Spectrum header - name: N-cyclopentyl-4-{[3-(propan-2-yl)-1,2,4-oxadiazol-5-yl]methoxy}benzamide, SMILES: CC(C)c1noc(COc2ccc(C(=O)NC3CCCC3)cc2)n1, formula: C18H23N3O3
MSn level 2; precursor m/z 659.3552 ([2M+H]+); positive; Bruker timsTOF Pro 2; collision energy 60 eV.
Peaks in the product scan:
dominant: 150.055 [C8H8NO2+] 218.118 [C13H16NO2+] 245.093 [C13H13N2O3+] 262.119 [C13H16N3O3+] 330.181 [C18H24N3O3+]
intermediate: 107.049 [C7H7O+] 121.028 [C7H5O2+] 138.055 [C7H8NO2+] 175.050 [C9H7N2O2+] 203.045 [C10H7N2O3+]
minor: 188.107 [C12H14NO+]
Collision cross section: 254.9
